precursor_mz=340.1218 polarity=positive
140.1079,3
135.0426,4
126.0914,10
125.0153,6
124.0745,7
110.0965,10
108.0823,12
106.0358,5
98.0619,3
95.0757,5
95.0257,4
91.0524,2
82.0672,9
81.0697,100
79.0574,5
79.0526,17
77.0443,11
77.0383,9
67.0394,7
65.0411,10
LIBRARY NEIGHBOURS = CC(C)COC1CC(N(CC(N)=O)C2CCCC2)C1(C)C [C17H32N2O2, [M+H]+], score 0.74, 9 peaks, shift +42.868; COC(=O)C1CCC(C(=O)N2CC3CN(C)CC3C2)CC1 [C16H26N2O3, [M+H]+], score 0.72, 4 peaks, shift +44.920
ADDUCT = [M+H]+
CANDIDATE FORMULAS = C16H21NO5S (+1.4 ppm), C18H23Cl2NO (-3.4 ppm), C13H19F2NO7 (+4.6 ppm), C16H22ClN3OS (-7.9 ppm), C13H17N5O6 (-9.9 ppm); 65 CHNOPSFCl formulas within 10 ppm
FORMULA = C16H21NO5S
RDBE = 7
NAME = 5-[(2-cyclopropyl-2-methylmorpholin-4-yl)sulfonyl]-2-methylbenzoic acid
SMILES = Cc1ccc(S(=O)(=O)N2CCOC(C)(C3CC3)C2)cc1C(=O)O
INSTRUMENT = Bruker timsTOF Pro 2
COLLISION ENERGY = 60 eV
CCS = 175.0
